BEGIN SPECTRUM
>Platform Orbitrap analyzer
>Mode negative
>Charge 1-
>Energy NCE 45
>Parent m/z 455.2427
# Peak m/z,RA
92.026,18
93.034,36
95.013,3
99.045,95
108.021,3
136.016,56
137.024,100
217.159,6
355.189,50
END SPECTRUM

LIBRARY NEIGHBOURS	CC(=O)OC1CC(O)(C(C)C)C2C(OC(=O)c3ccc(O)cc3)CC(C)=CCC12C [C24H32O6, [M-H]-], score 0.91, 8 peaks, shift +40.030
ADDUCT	[M-H]-
FORMULA	C27H36O6
SMILES	CC=C(C)C(=O)OC1C=C(C)CC(OC(=O)c2ccc(O)cc2)C2C1(C)CCC2(O)C(C)C
